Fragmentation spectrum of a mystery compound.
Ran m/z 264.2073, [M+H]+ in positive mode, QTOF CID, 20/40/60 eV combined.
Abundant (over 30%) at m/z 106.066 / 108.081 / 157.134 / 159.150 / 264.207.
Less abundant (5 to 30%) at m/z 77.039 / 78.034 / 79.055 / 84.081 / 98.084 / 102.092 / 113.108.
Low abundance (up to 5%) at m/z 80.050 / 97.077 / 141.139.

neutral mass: 263.1998
precursor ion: C15H26N3O+
fragments: 159.150 C8H19N2O+; 157.134 C8H17N2O+; 113.108 C6H13N2+; 108.081 C7H10N+; 106.066 C7H8N+
formula: C15H25N3O
rdbe: 5
groups: alcohol; tertiary amine; pyridine; piperazine
smiles: C1C(C)N(CC(C)O)CCN1C(C)c1cccnc1
